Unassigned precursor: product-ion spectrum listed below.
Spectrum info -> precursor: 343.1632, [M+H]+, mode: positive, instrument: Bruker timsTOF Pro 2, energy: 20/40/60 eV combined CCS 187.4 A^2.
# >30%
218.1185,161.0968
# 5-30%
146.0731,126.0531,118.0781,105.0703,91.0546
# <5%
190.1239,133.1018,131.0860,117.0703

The [M+H]+ assignment implies a neutral mass of 343.1632 - 1.0073 = 342.1559 Da.
Accurate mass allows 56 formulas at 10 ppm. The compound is C17H21F3N2O2 (+1.2 ppm, 7 rings plus double bonds).
How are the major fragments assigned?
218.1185 C13H16NO2+, loss of C4H6F3N
146.0731 C10H10O+, loss of C7H12F3N2O
126.0531 C4H7F3N+, loss of C13H15NO2
118.0781 C9H10+, loss of C8H12F3N2O2
In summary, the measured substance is CC(C)(C)c1ccc(C(=O)NCC(=O)N2CC(C(F)(F)F)C2)cc1, of composition C17H21F3N2O2.
